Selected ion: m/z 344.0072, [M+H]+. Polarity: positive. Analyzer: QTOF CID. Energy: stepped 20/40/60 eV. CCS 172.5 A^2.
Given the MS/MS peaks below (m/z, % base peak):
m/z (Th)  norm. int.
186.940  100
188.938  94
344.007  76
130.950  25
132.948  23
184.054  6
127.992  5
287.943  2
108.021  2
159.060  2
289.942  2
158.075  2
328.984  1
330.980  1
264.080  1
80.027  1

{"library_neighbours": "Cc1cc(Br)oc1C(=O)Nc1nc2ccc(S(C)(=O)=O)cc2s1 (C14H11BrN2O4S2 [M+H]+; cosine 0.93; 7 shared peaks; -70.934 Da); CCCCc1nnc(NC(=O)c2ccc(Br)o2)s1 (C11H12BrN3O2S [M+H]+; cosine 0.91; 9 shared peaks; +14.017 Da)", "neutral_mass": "342.9990", "formula": "C12H14BrN3O2S", "fragments": "186.940 C6H4BrO2+, 184.054 C7H10N3OS+, 130.950 C4H4Br+", "smiles": "c1(Br)cc(C)c(C(=O)Nc2nnc(C(C)(C)C)s2)o1"}
